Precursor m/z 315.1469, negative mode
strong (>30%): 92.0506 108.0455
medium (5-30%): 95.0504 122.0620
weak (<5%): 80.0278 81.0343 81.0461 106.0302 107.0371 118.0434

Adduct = [M-H]-
Candidate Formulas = C16H20N4O3 (+2.0 ppm), C14H25N2O4P (-3.2 ppm), C15H25ClN2O3 (-3.8 ppm), C11H20F4N4O2 (+6.1 ppm), C13H26F2O4S (+6.9 ppm); 36 CHNOPSFCl formulas within 10 ppm
Formula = C16H20N4O3
Precursor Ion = C16H19N4O3-
Smiles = Cc1ccn(CC(=O)NC2CCOC2c2ccnn2C)c(=O)c1
Name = N-[(2S,3S)-2-(1-methyl-1H-pyrazol-5-yl)oxolan-3-yl]-2-(4-methyl-2-oxo-1,2-dihydropyridin-1-yl)acetamide
Instrument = Bruker timsTOF Pro 2
Collision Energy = 60 eV
Ccs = 178.0
